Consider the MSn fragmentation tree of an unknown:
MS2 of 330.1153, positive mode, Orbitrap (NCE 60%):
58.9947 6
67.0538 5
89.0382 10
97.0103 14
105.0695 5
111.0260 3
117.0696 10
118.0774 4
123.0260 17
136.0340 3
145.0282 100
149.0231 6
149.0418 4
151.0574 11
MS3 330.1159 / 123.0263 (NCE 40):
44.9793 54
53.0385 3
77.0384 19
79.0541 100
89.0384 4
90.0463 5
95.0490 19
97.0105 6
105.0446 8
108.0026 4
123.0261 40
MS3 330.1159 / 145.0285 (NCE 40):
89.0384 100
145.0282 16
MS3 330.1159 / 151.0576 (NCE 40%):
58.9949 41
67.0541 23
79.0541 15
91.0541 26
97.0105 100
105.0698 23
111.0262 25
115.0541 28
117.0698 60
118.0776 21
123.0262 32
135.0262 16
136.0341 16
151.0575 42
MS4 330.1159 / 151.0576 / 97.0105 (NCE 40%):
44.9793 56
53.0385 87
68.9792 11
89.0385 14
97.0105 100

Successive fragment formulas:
C18H20NO3S+, minus C11H13NO3 gives C7H7S+
C18H20NO3S+, minus C9H15NOS gives C9H5O2+
C18H20NO3S+, minus C9H9NO3 gives C9H11S+, minus C4H6 gives C5H5S+
ADDUCT	[M+H]+
FORMULA	C18H19NO3S
SMILES	c1cccc2cc(C(=O)NCCC(CCO)c3cccs3)oc12
